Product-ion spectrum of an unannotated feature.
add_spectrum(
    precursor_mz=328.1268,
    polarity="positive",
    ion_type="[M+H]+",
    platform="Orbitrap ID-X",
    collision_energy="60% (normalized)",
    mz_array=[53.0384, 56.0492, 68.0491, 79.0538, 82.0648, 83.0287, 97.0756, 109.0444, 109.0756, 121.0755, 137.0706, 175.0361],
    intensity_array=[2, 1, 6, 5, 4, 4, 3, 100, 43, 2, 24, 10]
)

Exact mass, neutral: 327.1195
Annotate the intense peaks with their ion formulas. 175.0361 C8H6F3O+; 137.0706 C7H9N2O+; 109.0756 C6H9N2+; 79.0538 C6H7+
How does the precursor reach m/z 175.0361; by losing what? C7H11N3O
What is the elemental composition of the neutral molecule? C15H16F3N3O2
RDBE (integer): 8
Functional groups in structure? amide; benzene ring; pyrazole; trifluoromethyl
Molecular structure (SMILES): Cc1cc(C)n(CC(=O)NCc2ccccc2OC(F)(F)F)n1
